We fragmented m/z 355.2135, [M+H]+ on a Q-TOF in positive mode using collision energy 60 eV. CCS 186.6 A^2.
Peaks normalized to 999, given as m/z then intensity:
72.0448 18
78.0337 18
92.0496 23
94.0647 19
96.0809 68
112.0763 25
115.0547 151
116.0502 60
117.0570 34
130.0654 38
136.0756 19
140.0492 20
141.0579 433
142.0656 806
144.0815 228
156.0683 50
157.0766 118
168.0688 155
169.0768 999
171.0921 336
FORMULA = C20H26N4O2
SMILES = C1N(Cc2ccc(-c3ccccn3)nc2)CCCC1(O)CC(=O)N(C)C
NAME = 2-[1-({[2,2'-bipyridin]-5-yl}methyl)-3-hydroxypiperidin-3-yl]-N,N-dimethylacetamide
